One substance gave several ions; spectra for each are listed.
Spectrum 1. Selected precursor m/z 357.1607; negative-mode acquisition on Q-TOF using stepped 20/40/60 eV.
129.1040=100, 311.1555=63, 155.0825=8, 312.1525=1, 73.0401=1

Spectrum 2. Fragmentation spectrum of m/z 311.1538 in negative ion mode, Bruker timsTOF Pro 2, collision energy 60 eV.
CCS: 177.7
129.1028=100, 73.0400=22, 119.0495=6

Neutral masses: 312.1625 from 357.1607 as [M+HCOO]-, 312.1611 from 311.1538 as [M-H]-.
{"formula": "C14H24N4O2S", "fragments": "from the [M+HCOO]- precursor, 311.1555 C14H23N4O2S-, 155.0825 C7H11N2O2-, 129.1040 C6H13N2O-", "smiles": "CCC(NC(=O)NCC(=O)NCC(C)C)c1nc(C)cs1"}
